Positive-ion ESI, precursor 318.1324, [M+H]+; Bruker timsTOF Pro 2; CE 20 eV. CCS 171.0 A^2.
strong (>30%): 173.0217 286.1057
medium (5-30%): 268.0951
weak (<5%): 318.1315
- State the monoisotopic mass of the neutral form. 317.1239
- What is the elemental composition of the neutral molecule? C15H18F3NO3
- Formula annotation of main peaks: 286.1057 C14H15F3NO2+; 268.0951 C14H13F3NO+; 173.0217 C8H4F3O+
- DBE: 6
- Notes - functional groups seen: amide; alcohol; methoxy; benzene ring; piperidine; trifluoromethyl
- Which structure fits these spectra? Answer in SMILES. COC1(CO)CCN(C(=O)c2cccc(C(F)(F)F)c2)CC1
- Name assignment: {4-methoxy-1-[3-(trifluoromethyl)benzoyl]piperidin-4-yl}methanol
